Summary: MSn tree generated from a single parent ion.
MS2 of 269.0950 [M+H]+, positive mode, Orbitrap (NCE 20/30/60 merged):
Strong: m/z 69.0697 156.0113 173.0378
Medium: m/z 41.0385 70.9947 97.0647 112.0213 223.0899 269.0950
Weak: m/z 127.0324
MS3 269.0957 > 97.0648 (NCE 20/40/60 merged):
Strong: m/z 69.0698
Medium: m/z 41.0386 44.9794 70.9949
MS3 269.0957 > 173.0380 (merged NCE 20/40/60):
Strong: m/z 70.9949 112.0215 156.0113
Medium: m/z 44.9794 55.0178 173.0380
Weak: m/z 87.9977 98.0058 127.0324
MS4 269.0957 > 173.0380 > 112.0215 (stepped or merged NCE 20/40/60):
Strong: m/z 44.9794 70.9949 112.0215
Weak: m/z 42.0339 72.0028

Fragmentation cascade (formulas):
C12H17N2O3S+ -(C6H8N2O2S)-> C6H9O+
C12H17N2O3S+ -(C6H8O)-> C6H9N2O2S+ -(CH3NO2)-> C5H6NS+
Q: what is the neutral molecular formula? C12H16N2O3S
Report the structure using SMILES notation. O=C(O)Cc1csc(CNC(=O)C2CCCC2)n1
